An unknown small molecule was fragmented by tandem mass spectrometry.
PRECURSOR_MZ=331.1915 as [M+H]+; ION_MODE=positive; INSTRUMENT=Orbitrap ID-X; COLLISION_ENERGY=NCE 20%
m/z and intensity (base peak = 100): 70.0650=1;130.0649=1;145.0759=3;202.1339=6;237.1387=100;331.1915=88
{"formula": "C21H22N4", "smiles": "c1ccc(N2CC3CCN(Cc4ccnc5ccccc45)C3C2)nc1"}
